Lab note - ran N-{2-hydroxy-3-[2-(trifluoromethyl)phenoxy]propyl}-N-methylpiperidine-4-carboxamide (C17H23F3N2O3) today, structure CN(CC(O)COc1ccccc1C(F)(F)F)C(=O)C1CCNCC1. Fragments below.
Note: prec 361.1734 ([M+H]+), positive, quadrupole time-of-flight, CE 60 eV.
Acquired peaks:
M/Z: 210.0925; 190.0857; 149.0405; 147.0445; 133.0650; 127.0356; 112.0760; 105.0707; 94.0653; 93.0574; 91.0547; 84.0806; 84.0444; 82.0653; 77.0385; 70.0651; 69.0337; 68.0493; 67.0539
int: 12.2; 4.4; 6.5; 12.1; 3.8; 11.0; 55.4; 6.1; 52.8; 7.9; 6.2; 100.0; 5.9; 5.8; 15.1; 10.5; 3.4; 7.0; 5.1
label: C11H13FNO2+; C11H12NO2+; -; C9H7O2+; C9H9O+; C7H5F2+; C6H10NO+; -; C6H8N+; C6H7N+; C7H7+; C5H10N+; C4H6NO+; C5H8N+; C6H5+; C4H8N+; C4H5O+; C4H6N+; C5H7+
